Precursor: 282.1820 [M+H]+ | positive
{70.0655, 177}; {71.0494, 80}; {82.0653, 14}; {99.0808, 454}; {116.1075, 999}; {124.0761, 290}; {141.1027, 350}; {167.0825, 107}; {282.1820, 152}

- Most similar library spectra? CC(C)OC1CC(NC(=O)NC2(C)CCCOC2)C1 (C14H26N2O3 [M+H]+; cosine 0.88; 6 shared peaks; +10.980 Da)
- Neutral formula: C14H23N3O3
- Which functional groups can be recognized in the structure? urea
- Tentative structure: CCOC1CC(NC(=O)NCCc2c(C)noc2C)C1
- Library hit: 1-[2-(3,5-dimethyl-1,2-oxazol-4-yl)ethyl]-3-[(1s,3s)-3-ethoxycyclobutyl]urea
- MS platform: Bruker timsTOF Pro 2
- CE: 20 eV
- CCS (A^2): 161.1
